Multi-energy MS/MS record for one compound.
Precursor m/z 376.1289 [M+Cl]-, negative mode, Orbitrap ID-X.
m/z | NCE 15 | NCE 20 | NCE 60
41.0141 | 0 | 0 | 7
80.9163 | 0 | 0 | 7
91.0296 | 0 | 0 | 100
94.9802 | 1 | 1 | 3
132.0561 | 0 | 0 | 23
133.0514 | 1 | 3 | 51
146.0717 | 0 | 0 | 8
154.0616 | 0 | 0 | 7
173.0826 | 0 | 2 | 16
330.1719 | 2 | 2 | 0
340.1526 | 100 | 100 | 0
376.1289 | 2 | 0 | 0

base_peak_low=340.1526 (C16H18N7O2-); base_peak_high=91.0296 (C5H3N2-)
fragments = 340.1526 C16H18N7O2-, 173.0826 C9H9N4-, 133.0514 C6H5N4-, 132.0561 C7H6N3-, 91.0296 C5H3N2-
formula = C16H19N7O2
smiles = c1ccc2c(NC3CCN(c4cc(=O)n(C)c(=O)n4C)C3)ncnn12
